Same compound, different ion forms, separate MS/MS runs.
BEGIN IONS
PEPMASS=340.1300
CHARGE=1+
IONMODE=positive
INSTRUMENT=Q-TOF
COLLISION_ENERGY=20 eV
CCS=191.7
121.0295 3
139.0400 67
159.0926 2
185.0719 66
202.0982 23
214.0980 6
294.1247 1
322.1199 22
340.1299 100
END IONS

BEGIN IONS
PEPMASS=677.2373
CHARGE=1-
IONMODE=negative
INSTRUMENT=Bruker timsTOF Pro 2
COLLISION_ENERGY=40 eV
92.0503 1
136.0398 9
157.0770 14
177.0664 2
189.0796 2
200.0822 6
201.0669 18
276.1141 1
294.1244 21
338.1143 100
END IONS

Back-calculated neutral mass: 339.1227 from 340.1300 as [M+H]+, 339.1223 from 677.2373 as [2M-H]-.
FORMULA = C18H17N3O4
FRAGMENTS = from the [2M-H]- precursor, 338.1143 C18H16N3O4-; 294.1244 C17H16N3O2-; 201.0669 C11H9N2O2-; 157.0770 C10H9N2-; 136.0398 C7H6NO2-
SMILES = Cc1oc(CNC(=O)c2cnn(-c3ccccc3)c2C)cc1C(=O)O
